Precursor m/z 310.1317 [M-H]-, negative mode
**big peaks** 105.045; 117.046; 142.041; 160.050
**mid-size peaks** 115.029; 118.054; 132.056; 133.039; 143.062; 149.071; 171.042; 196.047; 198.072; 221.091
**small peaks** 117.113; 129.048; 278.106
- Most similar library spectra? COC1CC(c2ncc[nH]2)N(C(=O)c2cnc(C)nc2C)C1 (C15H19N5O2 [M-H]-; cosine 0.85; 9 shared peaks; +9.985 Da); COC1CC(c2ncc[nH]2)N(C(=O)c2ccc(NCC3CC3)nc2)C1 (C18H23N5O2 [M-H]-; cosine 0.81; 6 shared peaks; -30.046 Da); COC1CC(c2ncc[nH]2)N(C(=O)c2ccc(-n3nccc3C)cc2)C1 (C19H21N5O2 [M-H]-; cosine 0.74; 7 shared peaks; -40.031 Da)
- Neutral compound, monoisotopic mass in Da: 311.1382
- Which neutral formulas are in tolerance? C16H17N5O2 (+2.4 ppm), C13H21ClF3N3 (+4.4 ppm), C10H19F2N5O4 (-4.9 ppm), C15H21NO6 (+6.7 ppm), C13H23F2NO3S (+7.4 ppm); 27 CHNOPSFCl formulas within 10 ppm
- Formula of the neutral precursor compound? C16H17N5O2
- Major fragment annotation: 142.041 C8H4N3-, 132.056 C7H6N3-, 118.054 C7H6N2-, 117.046 C7H5N2-, 105.045 C6H5N2-
- What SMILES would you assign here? N1(C(=O)c2ccc(C#N)c(C)n2)CC(OC)CC1c1ncc[nH]1
- Instrument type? Bruker timsTOF Pro 2
- Which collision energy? 40 eV
- CCS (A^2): 171.8
